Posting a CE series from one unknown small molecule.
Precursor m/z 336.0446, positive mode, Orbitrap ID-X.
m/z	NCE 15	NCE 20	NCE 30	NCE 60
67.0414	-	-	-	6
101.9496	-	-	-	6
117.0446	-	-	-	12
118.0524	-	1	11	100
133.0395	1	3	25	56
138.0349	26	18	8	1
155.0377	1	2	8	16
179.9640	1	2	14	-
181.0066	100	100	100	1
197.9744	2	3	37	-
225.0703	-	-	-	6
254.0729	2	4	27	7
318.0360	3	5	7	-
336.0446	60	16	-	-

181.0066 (C7H5N2O2S+) is most intense at low collision energy but is overtaken by 118.0524 (C7H6N2+) at high collision energy.
{"adduct": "[M+H]+", "fragments": "181.0066 C7H5N2O2S+; 138.0349 C7H5FNO+; 118.0524 C7H6N2+; 117.0446 C7H5N2+", "formula": "C14H10FN3O4S", "smiles": "O=C(O)c1cc(F)ccc1NS(=O)(=O)c1c[nH]c2ncccc12"}
